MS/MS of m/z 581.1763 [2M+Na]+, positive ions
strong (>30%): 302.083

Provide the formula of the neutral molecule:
C14H17NO3S
Identify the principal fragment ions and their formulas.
302.083 C14H17NNaO3S+
MS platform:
Bruker timsTOF Pro 2
CE:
20 eV
Collision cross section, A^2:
290.8
